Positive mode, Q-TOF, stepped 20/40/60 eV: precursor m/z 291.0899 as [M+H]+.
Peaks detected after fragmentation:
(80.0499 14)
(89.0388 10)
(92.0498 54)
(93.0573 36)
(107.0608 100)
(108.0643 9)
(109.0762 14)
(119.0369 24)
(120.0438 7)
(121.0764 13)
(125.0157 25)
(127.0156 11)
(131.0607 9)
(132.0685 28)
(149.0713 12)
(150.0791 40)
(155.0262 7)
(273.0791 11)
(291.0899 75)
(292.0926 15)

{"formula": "C15H15ClN2O2", "smiles": "Cc1cc(Cl)ccc1OCC(=O)NCc1ccccn1"}
